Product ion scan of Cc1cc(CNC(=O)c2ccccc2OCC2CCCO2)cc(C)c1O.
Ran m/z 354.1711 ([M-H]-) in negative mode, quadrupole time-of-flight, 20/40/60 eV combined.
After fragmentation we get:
93.035 : 6 C6H5O- / 136.040 : 15 C7H6NO2- / 220.098 : 100 C12H14NO3-
